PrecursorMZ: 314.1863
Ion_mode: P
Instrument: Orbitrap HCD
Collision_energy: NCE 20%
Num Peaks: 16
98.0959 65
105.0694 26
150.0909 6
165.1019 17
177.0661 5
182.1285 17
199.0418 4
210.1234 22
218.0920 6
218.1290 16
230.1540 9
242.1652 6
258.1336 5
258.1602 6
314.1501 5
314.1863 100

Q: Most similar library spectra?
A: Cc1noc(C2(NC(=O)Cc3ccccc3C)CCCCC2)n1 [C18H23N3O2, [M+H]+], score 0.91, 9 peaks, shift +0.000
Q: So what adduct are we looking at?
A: [M+H]+
Q: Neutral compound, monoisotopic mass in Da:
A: 313.1790
Q: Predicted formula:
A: C18H23N3O2
Q: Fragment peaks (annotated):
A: 258.1602 C15H20N3O+; 242.1652 C15H20N3+; 218.1290 C12H16N3O+; 218.0920 C11H12N3O2+; 98.0959 C6H12N+
Q: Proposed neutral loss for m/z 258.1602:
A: C3H4O
Q: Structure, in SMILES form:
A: n1c(C(=O)OCC)nc2ccccc2c1NC1CCCCCC1
